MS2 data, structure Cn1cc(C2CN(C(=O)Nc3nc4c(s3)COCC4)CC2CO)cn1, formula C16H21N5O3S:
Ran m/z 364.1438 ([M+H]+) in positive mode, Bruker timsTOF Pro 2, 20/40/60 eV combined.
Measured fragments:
{x 364.1450 intensity 1.000 label C16H22N5O3S+ / x 182.1296 intensity 0.646 label C9H16N3O+ / x 183.0230 intensity 0.456 / x 95.0610 intensity 0.329 label C5H7N2+ / x 153.0123 intensity 0.269 label C6H5N2OS+ / x 147.0920 intensity 0.195 label C9H11N2+ / x 208.1086 intensity 0.184 label C10H14N3O2+ / x 121.0763 intensity 0.159 label C7H9N2+ / x 135.0927 intensity 0.157 label C8H11N2+ / x 153.1028 intensity 0.136 label C8H13N2O+ / x 133.0768 intensity 0.085 label C8H9N2+ / x 145.0773 intensity 0.084 label C9H9N2+ / x 157.0432 intensity 0.079 label C6H9N2OS+ / x 191.0817 intensity 0.074 label C10H11N2O2+ / x 106.0657 intensity 0.070 label C7H8N+ / x 94.0649 intensity 0.066 label C6H8N+}
Ion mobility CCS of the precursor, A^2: 194.8
